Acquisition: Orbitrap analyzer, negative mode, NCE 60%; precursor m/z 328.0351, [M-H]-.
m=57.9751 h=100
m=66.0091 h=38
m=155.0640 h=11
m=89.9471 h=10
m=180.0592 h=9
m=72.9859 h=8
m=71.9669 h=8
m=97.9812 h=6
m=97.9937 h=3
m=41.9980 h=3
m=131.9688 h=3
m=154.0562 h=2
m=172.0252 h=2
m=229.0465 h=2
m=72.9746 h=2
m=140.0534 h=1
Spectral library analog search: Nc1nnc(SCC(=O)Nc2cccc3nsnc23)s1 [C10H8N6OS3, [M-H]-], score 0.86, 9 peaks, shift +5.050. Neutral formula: C11H15N5OS3. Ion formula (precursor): C11H14N5OS3-. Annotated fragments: 155.0640 C7H11N2S-; 97.9812 C2N3S-; 71.9669 C2OS-; 57.9751 CNS-. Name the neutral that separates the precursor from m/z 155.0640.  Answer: C4H3N3OS2. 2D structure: CC(C)(C)c1csc(NC(=O)CSc2nnc(N)s2)n1.
